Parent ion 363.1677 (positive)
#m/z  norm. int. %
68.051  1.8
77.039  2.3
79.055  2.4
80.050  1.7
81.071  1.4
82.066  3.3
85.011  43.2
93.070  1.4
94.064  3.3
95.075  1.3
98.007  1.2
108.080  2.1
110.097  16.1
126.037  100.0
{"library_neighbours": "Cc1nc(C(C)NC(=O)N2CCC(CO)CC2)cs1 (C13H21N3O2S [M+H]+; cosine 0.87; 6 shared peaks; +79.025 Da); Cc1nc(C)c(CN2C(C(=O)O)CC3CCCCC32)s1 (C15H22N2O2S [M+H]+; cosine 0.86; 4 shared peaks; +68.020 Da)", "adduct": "[M+H]+", "candidate_formulas": "C19H32Cl2S (+0.7 ppm), C18H26N4S2 (+1.5 ppm), C14H26ClF3N2O3 (+5.6 ppm); 75 CHNOPSFCl formulas within 10 ppm", "formula": "C18H26N4S2", "fragments": "126.037 C6H8NS+; 110.097 C7H12N+; 94.064 C6H8N+; 82.066 C5H8N+", "smiles": "C(c1nccs1)N(C)C1CC12CCN(Cc1sc(C)nc1C)CC2", "instrument": "Bruker timsTOF Pro 2", "collision_energy": "60 eV", "ccs": "186.4"}
